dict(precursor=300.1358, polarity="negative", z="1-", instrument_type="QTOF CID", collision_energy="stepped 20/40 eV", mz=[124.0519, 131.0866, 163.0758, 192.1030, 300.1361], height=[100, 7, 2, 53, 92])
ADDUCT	[M-H]-
FORMULA	C16H19N3O3
PRECURSOR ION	C16H18N3O3-
FRAGMENTS	192.1030 C11H14NO2-; 131.0866 C10H11-; 124.0519 C5H6N3O-
GROUPS	carboxylic acid; amide; benzene ring; pyrazole
NAME	2-[(3-methylphenyl)methyl]-3-[2-(1H-pyrazol-1-yl)acetamido]propanoic acid
SMILES	Cc1cccc(CC(CNC(=O)Cn2cccn2)C(=O)O)c1
